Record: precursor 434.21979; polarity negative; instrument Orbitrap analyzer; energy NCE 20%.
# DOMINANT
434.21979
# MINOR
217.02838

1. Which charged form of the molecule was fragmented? [M-H]-
2. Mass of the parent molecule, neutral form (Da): 435.2270
3. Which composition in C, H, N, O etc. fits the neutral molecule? C24H29N5O3
4. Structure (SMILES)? n1c(C(C)C)cc(C(=O)Nc2ccc3c(c2)OCC(=O)N3C)c2c(C)nn(C(C)(C)C)c12
